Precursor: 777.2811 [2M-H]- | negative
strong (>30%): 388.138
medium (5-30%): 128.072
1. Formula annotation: C18H22F3NO5
2. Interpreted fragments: 388.138 C18H21F3NO5-; 128.072 C6H10NO2-
3. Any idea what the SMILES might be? COc1cc(CCC(=O)N2CCCC(C(=O)O)C2)ccc1OCC(F)(F)F
4. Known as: 1-{3-[3-methoxy-4-(2,2,2-trifluoroethoxy)phenyl]propanoyl}piperidine-3-carboxylic acid
5. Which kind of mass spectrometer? Bruker timsTOF Pro 2
6. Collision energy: 40 eV
7. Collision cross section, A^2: 263.7
